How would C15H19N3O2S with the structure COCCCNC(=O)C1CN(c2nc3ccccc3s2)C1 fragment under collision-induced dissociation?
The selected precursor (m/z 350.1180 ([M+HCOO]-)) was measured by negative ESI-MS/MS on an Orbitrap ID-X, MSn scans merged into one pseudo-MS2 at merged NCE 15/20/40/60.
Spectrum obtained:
41.003 6, 44.998 100, 134.007 4, 148.010 8, 149.018 7, 189.049 23, 304.112 10
